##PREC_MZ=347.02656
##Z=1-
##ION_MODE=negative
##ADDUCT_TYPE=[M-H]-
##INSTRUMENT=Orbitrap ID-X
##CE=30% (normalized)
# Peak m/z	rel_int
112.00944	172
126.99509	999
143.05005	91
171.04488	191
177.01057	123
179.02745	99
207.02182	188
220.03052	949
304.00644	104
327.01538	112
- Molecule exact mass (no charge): 348.0335
- what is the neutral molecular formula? C16H13ClN2O3S
- Ion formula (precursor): C16H12ClN2O3S-
- MS2 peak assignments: 304.00644 C14H9ClN2O2S-, 220.03052 C10H8N2O2S-, 207.02182 C11H8ClO2-, 179.02745 C10H8ClO-, 171.04488 C11H7O2-, 143.05005 C10H7O-, 126.99509 C6H4ClO-, 112.00944 C4H4N2S-
- Which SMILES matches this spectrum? Cc1cnc(NC(=O)c2ccc(COc3ccccc3Cl)o2)s1
